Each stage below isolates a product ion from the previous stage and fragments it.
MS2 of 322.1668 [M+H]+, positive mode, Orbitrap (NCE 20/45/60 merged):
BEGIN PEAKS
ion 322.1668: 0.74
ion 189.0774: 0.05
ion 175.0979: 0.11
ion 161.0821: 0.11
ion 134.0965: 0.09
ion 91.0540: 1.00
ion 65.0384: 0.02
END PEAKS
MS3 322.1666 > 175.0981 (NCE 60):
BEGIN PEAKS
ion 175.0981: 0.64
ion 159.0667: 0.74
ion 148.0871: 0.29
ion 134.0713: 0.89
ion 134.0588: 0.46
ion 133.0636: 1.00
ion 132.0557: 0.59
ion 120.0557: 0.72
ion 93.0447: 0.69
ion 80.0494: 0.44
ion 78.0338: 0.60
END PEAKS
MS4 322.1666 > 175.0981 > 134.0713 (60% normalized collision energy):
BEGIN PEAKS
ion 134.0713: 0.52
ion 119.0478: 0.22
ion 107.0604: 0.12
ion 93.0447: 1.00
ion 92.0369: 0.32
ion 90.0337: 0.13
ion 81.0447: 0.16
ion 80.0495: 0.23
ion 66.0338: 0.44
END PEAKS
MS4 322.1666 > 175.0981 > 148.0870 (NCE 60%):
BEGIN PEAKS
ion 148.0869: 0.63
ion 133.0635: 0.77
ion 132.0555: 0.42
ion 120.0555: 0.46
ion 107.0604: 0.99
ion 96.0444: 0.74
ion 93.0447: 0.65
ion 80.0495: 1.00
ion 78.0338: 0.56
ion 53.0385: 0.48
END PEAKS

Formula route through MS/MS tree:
C18H20N5O+ -(C9H9NO)-> C9H11N4+ -(C2H3N)-> C7H8N3+
C18H20N5O+ -(C9H9NO)-> C9H11N4+ -(CHN)-> C8H10N3+
1. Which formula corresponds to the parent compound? C18H19N5O
2. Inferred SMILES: Cn1c(N2CCN(Cc3ccccc3)C(=O)C2)nc2cccnc21
